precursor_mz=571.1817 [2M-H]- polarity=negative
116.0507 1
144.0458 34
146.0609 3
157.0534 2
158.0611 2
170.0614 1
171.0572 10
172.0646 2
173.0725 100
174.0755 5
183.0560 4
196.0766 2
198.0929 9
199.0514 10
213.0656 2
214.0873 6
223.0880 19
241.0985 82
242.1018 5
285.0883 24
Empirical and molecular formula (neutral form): C15H14N2O4
What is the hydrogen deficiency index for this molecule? 10
Candidate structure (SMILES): O=C(O)C1CC1C(=O)NCc1cc(=O)[nH]c2ccccc12
Identified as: 2-{[(2-oxo-1,2-dihydroquinolin-4-yl)methyl]carbamoyl}cyclopropane-1-carboxylic acid
Instrument: Bruker timsTOF Pro 2
Energy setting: 60 eV
Collision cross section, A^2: 214.5
